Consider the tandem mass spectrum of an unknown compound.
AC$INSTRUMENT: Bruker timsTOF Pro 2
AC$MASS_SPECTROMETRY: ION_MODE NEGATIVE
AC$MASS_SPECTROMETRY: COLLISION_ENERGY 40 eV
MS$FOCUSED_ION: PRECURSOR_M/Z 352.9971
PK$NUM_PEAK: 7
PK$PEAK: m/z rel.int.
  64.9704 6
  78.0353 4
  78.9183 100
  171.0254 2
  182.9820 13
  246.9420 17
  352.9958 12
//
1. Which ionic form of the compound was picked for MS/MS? [M-H]-
2. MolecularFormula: C14H15BrN2O2S
3. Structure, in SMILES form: Cc1cc(S(=O)(=O)NCc2cccnc2)c(C)cc1Br
